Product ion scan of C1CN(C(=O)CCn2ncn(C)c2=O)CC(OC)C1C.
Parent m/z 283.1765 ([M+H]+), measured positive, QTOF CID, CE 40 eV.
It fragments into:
large: [100.0507 [C3H6N3O+], 112.0507 [C4H6N3O+]]
medium: [98.0967 [C6H12N+], 152.1073 [C9H14NO+], 154.0619 [C6H8N3O2+]]
small: [130.1239 [C7H16NO+]]
